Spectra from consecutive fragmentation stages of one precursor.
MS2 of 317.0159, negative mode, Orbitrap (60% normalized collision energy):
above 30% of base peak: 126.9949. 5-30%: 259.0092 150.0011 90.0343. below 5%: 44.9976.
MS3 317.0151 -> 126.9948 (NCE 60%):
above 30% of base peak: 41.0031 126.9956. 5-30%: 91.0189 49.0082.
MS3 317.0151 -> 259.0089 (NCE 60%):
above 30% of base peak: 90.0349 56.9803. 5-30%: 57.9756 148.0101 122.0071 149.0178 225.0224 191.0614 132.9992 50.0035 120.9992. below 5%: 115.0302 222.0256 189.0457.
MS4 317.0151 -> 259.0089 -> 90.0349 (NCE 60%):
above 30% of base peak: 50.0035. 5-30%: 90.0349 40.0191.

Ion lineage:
C15H10ClN2O2S- -(C9H6N2OS)-> C6H4ClO-
C15H10ClN2O2S- -(C2H2O2)-> C13H8ClN2S-
- Selected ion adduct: [M-H]-
- Which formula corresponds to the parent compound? C15H11ClN2O2S
- Annotated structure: O=C(COc1ccc(Cl)cc1)Nc1ccc2ncsc2c1
